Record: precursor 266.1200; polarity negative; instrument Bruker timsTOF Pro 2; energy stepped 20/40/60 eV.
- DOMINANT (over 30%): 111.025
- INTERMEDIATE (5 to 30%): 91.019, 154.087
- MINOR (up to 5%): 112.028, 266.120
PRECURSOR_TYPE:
[M-H]-
Candidate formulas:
C14H18FNO3 (+0.8 ppm), C7H18FN7OS (-1.8 ppm), C12H18ClN5 (+8.2 ppm); 16 CHNOPSFCl formulas within 10 ppm
What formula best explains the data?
C14H18FNO3
Annotated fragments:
154.087 C8H12NO2-, 111.025 C6H4FO-, 91.019 C6H3O-
Can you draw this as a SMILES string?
O=C(O)C1CCCN1CCCOc1ccc(F)cc1
